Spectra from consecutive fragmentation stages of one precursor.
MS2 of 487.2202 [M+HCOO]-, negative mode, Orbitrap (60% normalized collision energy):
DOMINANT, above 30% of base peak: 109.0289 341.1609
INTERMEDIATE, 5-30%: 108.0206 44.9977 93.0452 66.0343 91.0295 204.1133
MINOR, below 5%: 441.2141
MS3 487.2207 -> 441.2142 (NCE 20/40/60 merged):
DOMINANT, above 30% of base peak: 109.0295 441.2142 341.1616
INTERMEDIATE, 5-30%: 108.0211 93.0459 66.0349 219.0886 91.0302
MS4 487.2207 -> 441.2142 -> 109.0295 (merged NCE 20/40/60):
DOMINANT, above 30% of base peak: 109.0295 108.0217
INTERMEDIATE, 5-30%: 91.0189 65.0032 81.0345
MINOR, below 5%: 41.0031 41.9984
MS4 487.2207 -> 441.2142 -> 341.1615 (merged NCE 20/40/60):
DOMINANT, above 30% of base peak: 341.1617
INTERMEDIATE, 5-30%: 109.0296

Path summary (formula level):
C24H31N4O7- -(CH2O2)-> C23H29N4O5- -(C17H24N4O3)-> C6H5O2-
C24H31N4O7- -(CH2O2)-> C23H29N4O5- -(C5H8O2)-> C18H21N4O3-
- State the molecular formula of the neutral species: C23H30N4O5
- Canonical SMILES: CC(C)(C)OC(=O)N1CCCC(C(=O)Nc2cnn(CC3COc4ccccc4O3)c2)C1
